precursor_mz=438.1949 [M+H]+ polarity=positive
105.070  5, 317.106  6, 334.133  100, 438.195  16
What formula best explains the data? C23H27N5O2S. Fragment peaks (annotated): 334.133 C15H20N5O2S+; 317.106 C15H17N4O2S+; 105.070 C8H9+. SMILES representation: CC(NC(=O)Cn1nc(C(=O)N2CCN(C)CC2)cc1-c1cccs1)c1ccccc1. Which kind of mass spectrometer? Orbitrap ID-X. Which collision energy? NCE 20%.
